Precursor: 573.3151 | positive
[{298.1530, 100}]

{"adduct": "[2M+Na]+", "formula": "C15H21N3O2", "fragments": "298.1530 C15H21N3NaO2+", "instrument": "Bruker timsTOF Pro 2", "collision_energy": "20/40/60 eV combined", "ccs": "238.3"}
